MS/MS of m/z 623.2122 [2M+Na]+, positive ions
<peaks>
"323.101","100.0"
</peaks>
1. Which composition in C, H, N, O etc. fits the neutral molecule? C16H16N2O4
2. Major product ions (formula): 323.101 C16H16N2NaO4+
3. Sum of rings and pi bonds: 10
4. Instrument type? Bruker timsTOF Pro 2
5. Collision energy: 20 eV
6. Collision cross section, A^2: 244.0
